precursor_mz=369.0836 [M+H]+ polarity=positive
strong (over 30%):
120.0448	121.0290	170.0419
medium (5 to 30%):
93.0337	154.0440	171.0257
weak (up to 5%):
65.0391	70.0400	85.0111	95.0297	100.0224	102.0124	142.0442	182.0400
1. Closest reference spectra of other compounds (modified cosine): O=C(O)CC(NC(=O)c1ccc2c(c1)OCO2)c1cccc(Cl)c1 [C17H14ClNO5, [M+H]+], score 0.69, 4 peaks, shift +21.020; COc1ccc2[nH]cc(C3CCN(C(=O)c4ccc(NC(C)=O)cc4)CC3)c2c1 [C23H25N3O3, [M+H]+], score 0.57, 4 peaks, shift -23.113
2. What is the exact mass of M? 368.0755
3. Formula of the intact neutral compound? C15H14F2N4O3S
4. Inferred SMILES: O=C(CSc1nncn1C1CC1)NC(=O)c1ccc(OC(F)F)cc1
5. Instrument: Bruker timsTOF Pro 2
6. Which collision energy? 60 eV
7. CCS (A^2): 186.0
